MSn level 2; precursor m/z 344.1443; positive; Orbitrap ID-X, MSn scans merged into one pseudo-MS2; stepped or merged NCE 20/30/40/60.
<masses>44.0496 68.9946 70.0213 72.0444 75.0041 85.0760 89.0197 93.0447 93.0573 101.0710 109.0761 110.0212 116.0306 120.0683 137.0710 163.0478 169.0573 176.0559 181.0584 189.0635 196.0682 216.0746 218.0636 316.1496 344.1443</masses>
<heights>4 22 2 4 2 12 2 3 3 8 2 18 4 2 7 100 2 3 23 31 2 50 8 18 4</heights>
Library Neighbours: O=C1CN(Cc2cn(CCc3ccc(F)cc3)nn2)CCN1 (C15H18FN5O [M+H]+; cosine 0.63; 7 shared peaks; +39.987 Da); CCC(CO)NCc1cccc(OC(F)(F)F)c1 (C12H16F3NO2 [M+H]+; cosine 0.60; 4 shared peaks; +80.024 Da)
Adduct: [M+H]+
Candidate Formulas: C9H22ClN7O5 (-0.2 ppm), C13H16F3N7O (+0.5 ppm), C23H18FNO (-0.6 ppm); 29 CHNOPSFCl formulas within 5 ppm
Formula: C13H16F3N7O
Precursor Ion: C13H17F3N7O+
Smiles: Cn1nc(Cn2cc(CN3CCNC(=O)C3)nn2)cc1C(F)(F)F
